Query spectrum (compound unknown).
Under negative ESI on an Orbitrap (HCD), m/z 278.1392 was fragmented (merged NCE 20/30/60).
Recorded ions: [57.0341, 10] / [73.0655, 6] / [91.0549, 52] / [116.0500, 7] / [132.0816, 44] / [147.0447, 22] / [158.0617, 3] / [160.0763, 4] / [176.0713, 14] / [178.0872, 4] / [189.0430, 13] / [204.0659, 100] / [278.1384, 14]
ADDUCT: [M-H]-
NEUTRAL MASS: 279.1471
PRECURSOR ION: C15H20NO4-
FORMULA: C15H21NO4
CLASS: Carboxylic acids and derivatives
NAME: Boc-N-Me-Phe-OH
SMILES: CN(C(=O)OC(C)(C)C)C(Cc1ccccc1)C(=O)O
